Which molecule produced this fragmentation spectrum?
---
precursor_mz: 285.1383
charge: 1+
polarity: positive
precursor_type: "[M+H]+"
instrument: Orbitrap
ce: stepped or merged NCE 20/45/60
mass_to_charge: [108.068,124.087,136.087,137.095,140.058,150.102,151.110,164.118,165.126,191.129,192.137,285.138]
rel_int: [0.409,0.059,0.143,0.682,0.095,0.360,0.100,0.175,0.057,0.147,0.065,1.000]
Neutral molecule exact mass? 284.1307
Which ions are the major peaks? 191.129 C10H15N4+, 164.118 C9H14N3+, 151.110 C8H13N3+, 150.102 C8H12N3+, 137.095 C7H11N3+, 136.087 C7H10N3+, 124.087 C6H10N3+, 108.068 C6H8N2+
Formula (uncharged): C12H20N4O2S
Q: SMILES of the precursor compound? CCS(=O)(=O)N1CCN(c2cc(C)nc(C)n2)CC1
